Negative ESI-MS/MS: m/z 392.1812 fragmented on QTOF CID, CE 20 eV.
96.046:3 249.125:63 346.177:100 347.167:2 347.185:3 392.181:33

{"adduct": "[M+HCOO]-", "formula": "C18H25N3O4", "smiles": "CN1CC(NC(=O)NCC(C)(C)c2ccc3c(c2)OCCO3)CC1=O"}
